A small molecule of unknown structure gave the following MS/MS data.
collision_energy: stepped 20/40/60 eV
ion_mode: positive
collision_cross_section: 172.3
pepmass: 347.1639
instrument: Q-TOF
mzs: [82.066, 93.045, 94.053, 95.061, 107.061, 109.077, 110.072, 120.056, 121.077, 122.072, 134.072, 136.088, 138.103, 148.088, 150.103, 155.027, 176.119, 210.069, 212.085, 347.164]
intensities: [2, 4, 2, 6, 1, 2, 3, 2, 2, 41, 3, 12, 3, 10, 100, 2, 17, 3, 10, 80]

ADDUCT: [M+H]+
NEUTRAL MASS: 346.1560
PRECURSOR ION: C18H24ClN4O+
FRAGMENTS: 176.119 C10H14N3+, 150.103 C8H12N3+, 122.072 C6H8N3+
FORMULA: C18H23ClN4O
SMILES: Cc1ccc(N2CCCN(CCOc3ccccc3Cl)CC2)nn1
